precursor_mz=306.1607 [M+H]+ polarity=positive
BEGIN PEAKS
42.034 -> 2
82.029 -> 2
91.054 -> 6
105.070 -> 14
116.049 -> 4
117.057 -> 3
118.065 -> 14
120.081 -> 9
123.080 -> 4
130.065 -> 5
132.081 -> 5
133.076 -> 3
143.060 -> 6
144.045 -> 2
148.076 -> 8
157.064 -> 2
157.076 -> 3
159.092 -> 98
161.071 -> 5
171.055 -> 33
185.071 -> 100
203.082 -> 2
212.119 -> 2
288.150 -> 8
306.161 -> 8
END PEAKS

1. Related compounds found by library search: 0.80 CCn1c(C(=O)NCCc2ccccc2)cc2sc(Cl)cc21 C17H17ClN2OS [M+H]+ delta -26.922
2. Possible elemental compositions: C13H24ClF4N (+0.3 ppm), C16H20FN3O2 (-1.7 ppm), C19H19N3O (+2.0 ppm), C9H17F2N9O (+3.3 ppm), C11H23N5O3S (+4.1 ppm); 13 CHNOPSFCl formulas within 5 ppm
3. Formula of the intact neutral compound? C19H19N3O
4. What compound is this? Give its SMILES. c1cccc(-n2nc(C)cc2C(=O)Nc2cc(C)ccc2C)c1
5. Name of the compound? N-(2,5-dimethylphenyl)-3-methyl-1-phenyl-1H-pyrazole-5-carboxamide
6. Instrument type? Orbitrap ID-X
7. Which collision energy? 45% (normalized)
